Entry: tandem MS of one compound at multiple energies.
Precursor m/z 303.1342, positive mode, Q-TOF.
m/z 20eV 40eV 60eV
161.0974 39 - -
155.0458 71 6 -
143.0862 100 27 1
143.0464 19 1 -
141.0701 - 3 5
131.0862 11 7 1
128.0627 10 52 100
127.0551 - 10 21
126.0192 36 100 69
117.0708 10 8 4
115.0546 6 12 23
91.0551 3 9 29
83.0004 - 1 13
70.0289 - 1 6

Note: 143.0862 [C11H11+] is the top peak at low CE, replaced by 128.0627 [C10H8+] once the energy is high.
Fragmented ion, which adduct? [M+H]+
Peak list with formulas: 161.0974 C11H13O+; 155.0458 C6H7N2O3+; 143.0862 C11H11+; 143.0464 C5H7N2O3+; 131.0862 C10H11+; 128.0627 C10H8+; 127.0551 C10H7+; 126.0192 C5H4NO3+
Identify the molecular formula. C16H18N2O4
Structure, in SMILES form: COc1cc(C(=O)NCC2CCOC2c2ccccc2)on1
